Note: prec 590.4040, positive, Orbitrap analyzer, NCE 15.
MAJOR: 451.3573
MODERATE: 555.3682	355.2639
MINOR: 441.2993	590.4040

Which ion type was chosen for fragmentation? [M+NH4]+. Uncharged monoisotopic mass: 572.3713. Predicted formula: C34H52O7. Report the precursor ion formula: C34H56NO7+. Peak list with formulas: 555.3682 C34H51O6+, 451.3573 C31H47O2+, 355.2639 C24H35O2+. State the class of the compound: Triterpenoids. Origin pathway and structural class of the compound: Terpenoids; Triterpenoids; Lanostane, Tirucallane and Euphane triterpenoids. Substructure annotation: carboxylic acid; ester; alcohol; steroid-type tetracycle. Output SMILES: C=C(CCC(C)C1CCC2(C)C3=C(CC(O)C12C)C1(C)CCC(OC(=O)CC(=O)O)C(C)(C)C1CC3)C(C)C(=O)O.
